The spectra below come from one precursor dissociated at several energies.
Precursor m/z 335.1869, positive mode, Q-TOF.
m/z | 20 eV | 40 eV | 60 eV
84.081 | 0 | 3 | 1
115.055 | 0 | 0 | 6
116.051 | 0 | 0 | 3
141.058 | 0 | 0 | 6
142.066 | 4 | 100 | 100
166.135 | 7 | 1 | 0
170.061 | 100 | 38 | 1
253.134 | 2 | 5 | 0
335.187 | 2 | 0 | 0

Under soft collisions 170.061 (C11H8NO+) leads; under hard collisions 142.066 (C10H8N+) leads.
Adduct: [M+H]+
Formula: C20H22N4O
Smiles: c1ccnc2c(CC(=O)N3CCCC3Cn3cc(C)cn3)cccc12
